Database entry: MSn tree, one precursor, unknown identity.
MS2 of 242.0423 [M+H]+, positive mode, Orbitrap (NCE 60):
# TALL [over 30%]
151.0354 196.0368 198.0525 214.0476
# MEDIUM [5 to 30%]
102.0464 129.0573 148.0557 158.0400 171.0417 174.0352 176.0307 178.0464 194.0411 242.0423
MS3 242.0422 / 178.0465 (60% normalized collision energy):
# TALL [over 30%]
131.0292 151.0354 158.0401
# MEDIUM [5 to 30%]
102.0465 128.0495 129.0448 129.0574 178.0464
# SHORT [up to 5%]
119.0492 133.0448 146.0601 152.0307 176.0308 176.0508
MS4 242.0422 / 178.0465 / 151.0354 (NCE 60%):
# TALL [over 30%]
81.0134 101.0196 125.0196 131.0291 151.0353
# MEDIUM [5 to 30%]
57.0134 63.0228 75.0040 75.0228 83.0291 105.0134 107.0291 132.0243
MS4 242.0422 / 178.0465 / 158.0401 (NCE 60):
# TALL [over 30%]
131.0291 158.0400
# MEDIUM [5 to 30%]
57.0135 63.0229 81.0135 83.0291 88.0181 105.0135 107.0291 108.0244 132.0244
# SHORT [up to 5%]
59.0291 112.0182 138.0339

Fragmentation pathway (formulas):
C11H7F3NO2+, minus CHFO2 gives C10H6F2N+, minus CHN gives C9H5F2+
C11H7F3NO2+, minus CHFO2 gives C10H6F2N+, minus FH gives C10H5FN+
formula	C11H6F3NO2
name	8-(Trifluoromethyl)isoquinoline-4-carboxylic acid
smiles	O=C(O)c1cncc2c(C(F)(F)F)cccc12
